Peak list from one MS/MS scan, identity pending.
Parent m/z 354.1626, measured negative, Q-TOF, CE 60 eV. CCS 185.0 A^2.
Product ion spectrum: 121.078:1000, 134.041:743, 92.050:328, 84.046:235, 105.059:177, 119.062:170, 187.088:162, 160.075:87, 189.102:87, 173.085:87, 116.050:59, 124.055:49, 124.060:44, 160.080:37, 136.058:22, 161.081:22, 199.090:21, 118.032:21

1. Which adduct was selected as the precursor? [M-H]-
2. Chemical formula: C20H22FN3O2
3. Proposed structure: Cc1cc(F)ccc1NCC(=O)NCc1cccc(NC(=O)C2CC2)c1
